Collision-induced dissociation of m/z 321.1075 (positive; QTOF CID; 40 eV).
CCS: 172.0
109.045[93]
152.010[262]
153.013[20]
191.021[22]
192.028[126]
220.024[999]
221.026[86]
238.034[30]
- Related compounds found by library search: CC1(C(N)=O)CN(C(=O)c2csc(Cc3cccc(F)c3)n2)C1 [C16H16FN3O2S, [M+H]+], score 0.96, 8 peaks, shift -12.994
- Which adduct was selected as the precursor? [M+H]+
- Predicted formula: C16H17FN2O2S
- Name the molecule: 2-[(2-fluorophenyl)methyl]-4-[2-(methoxymethyl)azetidine-1-carbonyl]-1,3-thiazole
- Assigned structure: COCC1CCN1C(=O)c1csc(Cc2ccccc2F)n1
